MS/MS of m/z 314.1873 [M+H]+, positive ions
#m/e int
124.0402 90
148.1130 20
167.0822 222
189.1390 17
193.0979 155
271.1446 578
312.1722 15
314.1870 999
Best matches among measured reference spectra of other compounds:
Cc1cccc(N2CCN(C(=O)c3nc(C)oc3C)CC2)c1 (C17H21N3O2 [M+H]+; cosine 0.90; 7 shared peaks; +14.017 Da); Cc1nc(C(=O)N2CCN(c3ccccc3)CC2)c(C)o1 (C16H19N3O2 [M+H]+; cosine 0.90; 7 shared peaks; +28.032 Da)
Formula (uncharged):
C18H23N3O2
Present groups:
amide; aniline nitrogen; benzene ring; piperazine
Write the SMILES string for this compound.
n1c(C)oc(C)c1C(=O)N1CCN(c2cc(C)ccc2C)CC1
Annotated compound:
1-(2,5-dimethyl-1,3-oxazole-4-carbonyl)-4-(2,5-dimethylphenyl)piperazine
Instrument:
Bruker timsTOF Pro 2
Collision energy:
20 eV
Collision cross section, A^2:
181.3
